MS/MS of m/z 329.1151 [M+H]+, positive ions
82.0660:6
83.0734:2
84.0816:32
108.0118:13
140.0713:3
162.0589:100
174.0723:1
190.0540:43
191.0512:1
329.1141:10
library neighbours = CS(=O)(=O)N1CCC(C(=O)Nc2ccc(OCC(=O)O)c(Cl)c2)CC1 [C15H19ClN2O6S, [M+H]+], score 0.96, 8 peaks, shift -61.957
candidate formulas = C12H22FO7P (-2.7 ppm), C12H19F3N2O3S (+3.0 ppm), C12H22F2N2O2S2 (-3.8 ppm); 68 CHNOPSFCl formulas within 10 ppm
formula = C12H19F3N2O3S
precursor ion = C12H20F3N2O3S+
groups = amide; sulfonamide; piperidine; trifluoromethyl
smiles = C1(NC(=O)C2CCN(S(C)(=O)=O)CC2)(C(F)(F)F)CCC1
instrument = Bruker timsTOF Pro 2
collision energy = 20/40/60 eV combined
ccs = 166.4
